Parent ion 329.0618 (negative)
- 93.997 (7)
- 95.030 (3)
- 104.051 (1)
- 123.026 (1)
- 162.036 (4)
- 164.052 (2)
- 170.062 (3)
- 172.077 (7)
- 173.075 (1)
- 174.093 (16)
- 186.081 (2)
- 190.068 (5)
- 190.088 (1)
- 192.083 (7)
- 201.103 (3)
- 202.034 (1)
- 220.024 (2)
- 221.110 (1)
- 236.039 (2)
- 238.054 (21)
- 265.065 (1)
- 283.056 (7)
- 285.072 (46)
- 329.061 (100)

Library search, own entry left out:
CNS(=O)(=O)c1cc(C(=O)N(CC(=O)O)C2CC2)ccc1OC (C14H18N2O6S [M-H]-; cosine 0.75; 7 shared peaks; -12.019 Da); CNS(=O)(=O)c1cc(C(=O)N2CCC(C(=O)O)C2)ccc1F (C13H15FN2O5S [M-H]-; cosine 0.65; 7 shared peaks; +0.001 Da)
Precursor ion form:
[M-H]-
Monoisotopic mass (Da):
330.0686
Which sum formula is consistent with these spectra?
C13H15FN2O5S
Substructures:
carboxylic acid, amide, sulfonamide, benzene ring, pyrrolidine, aryl fluoride
Deduced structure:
c1(C(=O)N2CCCC2C(=O)O)ccc(F)c(S(=O)(=O)NC)c1
Instrument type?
Bruker timsTOF Pro 2
CE:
stepped 20/40/60 eV
CCS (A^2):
165.8
